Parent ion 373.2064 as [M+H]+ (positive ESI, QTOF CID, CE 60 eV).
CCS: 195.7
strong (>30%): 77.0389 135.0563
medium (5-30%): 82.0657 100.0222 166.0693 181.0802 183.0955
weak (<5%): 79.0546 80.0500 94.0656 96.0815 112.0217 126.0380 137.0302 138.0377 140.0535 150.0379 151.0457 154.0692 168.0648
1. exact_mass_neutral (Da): 372.1984
2. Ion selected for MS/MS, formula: C20H29N4OS+
3. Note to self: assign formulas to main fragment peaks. 183.0955 C9H15N2S+; 166.0693 C9H12NS+; 135.0563 C7H7N2O+
4. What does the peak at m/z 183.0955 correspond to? C9H15N2S+
5. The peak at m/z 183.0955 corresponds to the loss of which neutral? C11H14N2O
6. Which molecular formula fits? C20H28N4OS
7. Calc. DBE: 9
8. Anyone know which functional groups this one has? amide; piperidine; pyrazole; thiazole
9. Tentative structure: Cc1cnc(C2CCN(C(=O)c3cc(C4CC4)n(C(C)(C)C)n3)CC2)s1
